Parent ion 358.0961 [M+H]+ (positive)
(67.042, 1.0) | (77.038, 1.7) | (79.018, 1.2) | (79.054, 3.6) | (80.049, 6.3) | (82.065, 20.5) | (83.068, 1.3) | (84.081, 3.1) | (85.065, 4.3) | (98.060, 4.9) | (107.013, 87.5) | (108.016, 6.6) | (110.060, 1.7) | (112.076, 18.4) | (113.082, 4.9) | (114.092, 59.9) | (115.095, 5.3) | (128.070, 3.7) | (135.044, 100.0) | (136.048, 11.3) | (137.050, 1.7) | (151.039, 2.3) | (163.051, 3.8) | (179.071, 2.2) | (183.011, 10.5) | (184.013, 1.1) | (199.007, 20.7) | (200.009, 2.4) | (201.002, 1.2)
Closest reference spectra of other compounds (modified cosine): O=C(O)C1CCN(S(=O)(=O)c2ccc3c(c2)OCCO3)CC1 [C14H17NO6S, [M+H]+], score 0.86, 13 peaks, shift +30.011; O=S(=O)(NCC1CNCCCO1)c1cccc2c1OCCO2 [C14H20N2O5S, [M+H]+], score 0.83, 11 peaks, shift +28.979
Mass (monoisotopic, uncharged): 357.0882
Which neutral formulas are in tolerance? C10H16N9O2PS (+0.8 ppm), C15H19NO7S (+1.7 ppm), C10H17ClF5N3O3 (+2.7 ppm), C16H12F5N3O (-3.4 ppm), C16H15ClF3N3O (+9.1 ppm); 103 CHNOPSFCl formulas within 10 ppm
Q: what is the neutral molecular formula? C15H19NO7S
SMILES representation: COCC1(C(=O)O)CCCN1S(=O)(=O)c1cccc2c1OCCO2
MS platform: Bruker timsTOF Pro 2
Energy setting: 40 eV
CCS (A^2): 166.9
